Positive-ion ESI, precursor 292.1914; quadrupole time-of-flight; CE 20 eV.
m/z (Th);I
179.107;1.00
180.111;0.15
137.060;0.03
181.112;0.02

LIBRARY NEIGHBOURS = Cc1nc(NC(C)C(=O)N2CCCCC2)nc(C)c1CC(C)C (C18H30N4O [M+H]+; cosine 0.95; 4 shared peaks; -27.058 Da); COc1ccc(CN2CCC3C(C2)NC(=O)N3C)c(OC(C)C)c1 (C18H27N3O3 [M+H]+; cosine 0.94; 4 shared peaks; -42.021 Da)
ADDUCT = [M+H]+
NEUTRAL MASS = 291.1834
FORMULA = C17H25NO3
FRAGMENTS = 179.107 C11H15O2+, 137.060 C8H9O2+
SMILES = CCCOc1cc(CN2CC3C(CO)C3C2)ccc1OC
